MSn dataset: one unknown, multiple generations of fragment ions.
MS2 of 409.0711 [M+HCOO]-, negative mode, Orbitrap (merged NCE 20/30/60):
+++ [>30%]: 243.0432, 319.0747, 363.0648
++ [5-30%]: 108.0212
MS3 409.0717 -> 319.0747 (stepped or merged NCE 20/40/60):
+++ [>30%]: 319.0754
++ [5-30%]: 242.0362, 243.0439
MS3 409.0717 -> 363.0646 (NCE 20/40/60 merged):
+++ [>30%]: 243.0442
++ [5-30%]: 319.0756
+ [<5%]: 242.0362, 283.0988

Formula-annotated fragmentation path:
C20H14ClN4O4- -(C2H2O4)-> C18H12ClN4-
C20H14ClN4O4- -(CH2O2)-> C19H12ClN4O2-
formula: C19H13ClN4O2
smiles: O=C(O)c1cccc(Nc2c(-c3cccc(Cl)c3)nc3cnccn23)c1
